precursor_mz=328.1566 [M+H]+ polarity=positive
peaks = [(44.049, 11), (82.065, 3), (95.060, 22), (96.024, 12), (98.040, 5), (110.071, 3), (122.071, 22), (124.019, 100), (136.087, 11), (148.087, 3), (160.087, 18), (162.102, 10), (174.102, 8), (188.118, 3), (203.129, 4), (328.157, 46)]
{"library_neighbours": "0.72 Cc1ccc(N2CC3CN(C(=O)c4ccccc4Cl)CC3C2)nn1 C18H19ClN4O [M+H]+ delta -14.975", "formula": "C17H18FN5O", "precursor_ion": "C17H19FN5O+", "fragments": "124.019 C6H3FNO+; 122.071 C6H8N3+; 95.060 C5H7N2+", "smiles": "C(=O)(c1ccncc1F)N1CC2CN(c3cc(C)ncn3)CC2C1", "instrument": "Orbitrap ID-X", "collision_energy": "60% (normalized)"}
